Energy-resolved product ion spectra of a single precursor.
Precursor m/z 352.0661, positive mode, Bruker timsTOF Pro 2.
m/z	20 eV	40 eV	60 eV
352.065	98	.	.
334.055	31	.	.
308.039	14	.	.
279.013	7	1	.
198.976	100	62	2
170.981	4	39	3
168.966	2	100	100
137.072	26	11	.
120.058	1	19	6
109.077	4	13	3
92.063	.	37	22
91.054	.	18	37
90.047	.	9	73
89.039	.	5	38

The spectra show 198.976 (C8H8BrO+) as the strongest signal at low energy, with 168.966 (C7H6Br+) taking its place at high energy.
Q: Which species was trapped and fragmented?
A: [M+H]+
Q: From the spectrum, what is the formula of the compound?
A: C15H18BrN3O2
Q: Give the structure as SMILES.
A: COc1c(Br)cccc1CNC1CCOC1c1ccn[nH]1
